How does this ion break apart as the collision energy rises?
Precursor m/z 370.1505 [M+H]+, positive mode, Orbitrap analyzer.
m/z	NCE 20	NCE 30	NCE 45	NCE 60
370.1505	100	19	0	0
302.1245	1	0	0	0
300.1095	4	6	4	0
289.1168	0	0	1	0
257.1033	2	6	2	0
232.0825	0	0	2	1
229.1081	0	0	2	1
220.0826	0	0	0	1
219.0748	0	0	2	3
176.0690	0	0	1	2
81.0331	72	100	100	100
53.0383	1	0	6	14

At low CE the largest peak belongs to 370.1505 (C18H20N5O4+); by high CE, 81.0331 (C5H5O+) is largest.
fragments: 81.0331 C5H5O+; 53.0383 C4H5+
formula: C18H19N5O4
smiles: c1(=O)n(C(C)C(C)=O)c(=O)c2c(nc3n(Cc4ccco4)c(C)cn23)n1C
